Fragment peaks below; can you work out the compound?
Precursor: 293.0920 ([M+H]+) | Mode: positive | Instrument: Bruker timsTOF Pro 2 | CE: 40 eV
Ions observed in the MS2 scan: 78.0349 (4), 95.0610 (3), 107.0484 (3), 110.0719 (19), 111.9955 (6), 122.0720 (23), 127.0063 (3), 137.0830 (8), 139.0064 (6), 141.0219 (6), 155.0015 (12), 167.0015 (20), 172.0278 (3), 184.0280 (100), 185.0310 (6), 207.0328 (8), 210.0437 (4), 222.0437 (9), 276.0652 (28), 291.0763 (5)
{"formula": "C12H13ClN6O", "smiles": "c1(C2CCN(c3ncc(C(N)=O)cc3Cl)C2)nnc[nH]1"}
